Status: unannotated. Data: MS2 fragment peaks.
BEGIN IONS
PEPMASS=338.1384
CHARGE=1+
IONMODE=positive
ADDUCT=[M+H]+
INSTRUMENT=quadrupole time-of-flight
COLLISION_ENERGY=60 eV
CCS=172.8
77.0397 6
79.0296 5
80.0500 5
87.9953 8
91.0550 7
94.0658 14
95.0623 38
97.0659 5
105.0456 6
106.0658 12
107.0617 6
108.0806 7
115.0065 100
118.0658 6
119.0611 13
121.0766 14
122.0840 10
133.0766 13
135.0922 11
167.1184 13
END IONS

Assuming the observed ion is [M+H]+, M is 338.1384 - 1.0073 = 337.1311 Da.
formula_candidates=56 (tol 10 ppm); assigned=C15H20ClN5O2; error=+1.7 ppm; rdbe=8
The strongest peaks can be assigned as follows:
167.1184 C9H15N2O+, loss of C6H6ClN3O
121.0766 C7H9N2+, loss of C8H12ClN3O2
115.0065 C4H4ClN2+, loss of C11H17N3O2
95.0623 C5H7N2+, loss of C10H14ClN3O2
94.0658 C6H8N+, loss of C9H13ClN4O2
Structural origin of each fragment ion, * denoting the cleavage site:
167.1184 *C1CCCOC1c1ccnn1C
115.0065 *Cn1cc(Cl)cn1
95.0623 *C(*)c1ccnn1C
With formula C15H20ClN5O2, the structure that explains the spectrum is Cn1nccc1C1OCCCC1CNC(=O)Cn1cc(Cl)cn1.
